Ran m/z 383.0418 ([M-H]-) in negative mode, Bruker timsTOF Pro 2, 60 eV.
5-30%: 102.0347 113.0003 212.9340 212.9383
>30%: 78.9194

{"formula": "C16H18BrFN2O3", "smiles": "O=C(NC1COc2cc(F)c(Br)cc21)N1CCOCC2(CC2)C1", "name": "N-(5-bromo-6-fluoro-2,3-dihydro-1-benzofuran-3-yl)-5-oxa-8-azaspiro[2.6]nonane-8-carboxamide"}
